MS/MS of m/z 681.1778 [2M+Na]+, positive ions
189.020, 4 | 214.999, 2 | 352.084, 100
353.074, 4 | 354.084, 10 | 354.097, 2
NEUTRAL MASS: 329.0946
FORMULA: C15H15N5O2S
PRECURSOR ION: C30H30N10NaO4S2+
GROUPS: amide, methoxy, thioether, benzene ring, imidazole, pyrimidine
SMILES: COc1ccc(C)cc1NC(=O)CSc1ncnc2[nH]cnc12
INSTRUMENT: Bruker timsTOF Pro 2
COLLISION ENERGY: 40 eV
CCS: 245.3
